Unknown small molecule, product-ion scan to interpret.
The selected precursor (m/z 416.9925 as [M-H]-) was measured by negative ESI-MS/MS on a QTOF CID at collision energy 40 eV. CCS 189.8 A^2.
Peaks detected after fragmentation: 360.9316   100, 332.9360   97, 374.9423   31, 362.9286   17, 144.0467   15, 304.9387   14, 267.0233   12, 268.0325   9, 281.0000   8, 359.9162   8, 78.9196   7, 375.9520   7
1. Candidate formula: C18H15BrN2O3S
2. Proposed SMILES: C=CCOc1ccc(C=Cc2nc3sc(Br)cc3c(=O)[nH]2)cc1OC
3. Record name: 6-bromo-2-{2-[3-methoxy-4-(prop-2-en-1-yloxy)phenyl]ethenyl}-3H,4H-thieno[2,3-d]pyrimidin-4-one
